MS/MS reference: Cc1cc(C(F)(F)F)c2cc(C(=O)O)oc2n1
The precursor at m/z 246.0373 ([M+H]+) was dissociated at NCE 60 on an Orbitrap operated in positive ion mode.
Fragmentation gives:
95.049 14
104.049 31 C7H6N+
105.057 16 C7H7N+
107.029 15
124.055 26
127.035 78
134.040 28
145.026 14
152.050 14
154.046 90 C8H6F2N+
172.037 34 C8H5F3N+
174.052 100 C8H7F3N+
182.041 18 C9H6F2NO+
202.047 69 C9H7F3NO+
